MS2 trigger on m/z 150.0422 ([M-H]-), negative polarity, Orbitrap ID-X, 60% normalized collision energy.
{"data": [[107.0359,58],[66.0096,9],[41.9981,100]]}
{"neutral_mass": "151.0494", "formula": "C5H5N5O", "diagnostic_ions": "41.9981 = cyanate", "class": "Triazines / Triazinones", "smiles": "Nc1nc(=O)n2ccnc2[nH]1"}
